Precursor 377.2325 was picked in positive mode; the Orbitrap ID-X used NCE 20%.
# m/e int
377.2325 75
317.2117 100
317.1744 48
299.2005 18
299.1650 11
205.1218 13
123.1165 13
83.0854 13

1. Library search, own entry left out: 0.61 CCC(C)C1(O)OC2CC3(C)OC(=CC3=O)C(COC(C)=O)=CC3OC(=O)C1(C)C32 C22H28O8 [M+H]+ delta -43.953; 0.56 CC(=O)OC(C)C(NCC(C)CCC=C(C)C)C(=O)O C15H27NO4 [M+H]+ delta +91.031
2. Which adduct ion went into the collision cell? [M+H]+
3. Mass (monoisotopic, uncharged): 376.2250
4. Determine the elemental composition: C22H32O5
5. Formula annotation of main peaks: 317.2117 C20H29O3+; 317.1744 C19H25O4+; 299.2005 C20H27O2+; 299.1650 C19H23O3+; 205.1218 C13H17O2+; 123.1165 C9H15+; 83.0854 C6H11+
6. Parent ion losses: C2H4O2 (acetic acid) to 317.2117
7. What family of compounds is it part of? Prenol lipids / Diterpenoids
8. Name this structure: 16-Acetoxy-6-oxo-7,13-labdadien-15-oic acid
9. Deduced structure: CC(=O)OCC(=CC(=O)O)CCC1C(C)=CC(=O)C2C(C)(C)CCCC12C
